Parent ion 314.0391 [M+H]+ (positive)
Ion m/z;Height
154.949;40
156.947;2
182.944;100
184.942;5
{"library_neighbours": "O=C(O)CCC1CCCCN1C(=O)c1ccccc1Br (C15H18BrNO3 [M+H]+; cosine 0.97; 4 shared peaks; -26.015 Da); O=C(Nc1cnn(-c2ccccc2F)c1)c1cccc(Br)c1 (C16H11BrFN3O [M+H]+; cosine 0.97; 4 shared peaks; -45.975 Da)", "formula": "C13H16BrNO3", "precursor_ion": "C13H17BrNO3+", "fragments": "182.944 C7H4BrO+; 154.949 C6H4Br+", "smiles": "COC1CN(C(=O)c2ccccc2Br)CC1OC", "name": "(3R,4S)-1-(2-bromobenzoyl)-3,4-dimethoxypyrrolidine", "instrument": "Bruker timsTOF Pro 2", "collision_energy": "40 eV", "ccs": "158.2"}
